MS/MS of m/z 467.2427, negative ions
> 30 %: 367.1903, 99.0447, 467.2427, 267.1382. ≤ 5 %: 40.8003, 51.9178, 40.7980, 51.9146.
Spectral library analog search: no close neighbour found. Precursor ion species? [M-H]-. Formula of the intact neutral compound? C28H36O6. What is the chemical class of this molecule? Diphenylmethanes. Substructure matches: carboxylic acid, benzene ring. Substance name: clinofibrate. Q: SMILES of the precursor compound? CCC(C)(Oc1ccc(C2(c3ccc(OC(C)(CC)C(=O)O)cc3)CCCCC2)cc1)C(=O)O. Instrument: Orbitrap ID-X. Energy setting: NCE 20%.
